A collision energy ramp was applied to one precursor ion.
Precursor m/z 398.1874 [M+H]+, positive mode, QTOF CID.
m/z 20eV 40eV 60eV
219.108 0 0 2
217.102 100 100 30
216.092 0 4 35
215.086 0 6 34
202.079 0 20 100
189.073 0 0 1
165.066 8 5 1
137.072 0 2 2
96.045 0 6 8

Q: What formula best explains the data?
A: C25H23N3O2
Q: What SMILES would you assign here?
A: Cc1nc(C)c(CC(=O)NC(c2ccccc2)c2cccc3ccccc23)c(=O)[nH]1
